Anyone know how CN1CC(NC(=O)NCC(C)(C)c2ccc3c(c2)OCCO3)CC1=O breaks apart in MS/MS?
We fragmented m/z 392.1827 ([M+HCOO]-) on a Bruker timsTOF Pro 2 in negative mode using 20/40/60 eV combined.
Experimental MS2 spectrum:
346.177  100
249.124  73
392.181  33
96.046  6
347.185  3
81.022  3
233.125  2
